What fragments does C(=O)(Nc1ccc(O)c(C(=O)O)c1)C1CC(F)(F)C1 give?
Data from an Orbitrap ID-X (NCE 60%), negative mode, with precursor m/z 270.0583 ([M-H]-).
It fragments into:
<pre>
m/z 41.998 | relInt 0.17 | ann CNO-
m/z 78.034 | relInt 0.06 | ann C5H4N-
m/z 107.037 | relInt 1.00 | ann C6H5NO-
m/z 108.045 | relInt 0.05 | ann C6H6NO-
m/z 118.029 | relInt 0.05 | ann C7H4NO-
m/z 143.050 | relInt 0.22
m/z 157.053 | relInt 0.10 | ann C10H7NO-
m/z 158.061 | relInt 0.12 | ann C10H8NO-
m/z 162.056 | relInt 0.09 | ann C9H8NO2-
m/z 163.056 | relInt 0.06
m/z 185.048 | relInt 0.05 | ann C11H7NO2-
m/z 186.055 | relInt 0.10 | ann C11H8NO2-
</pre>
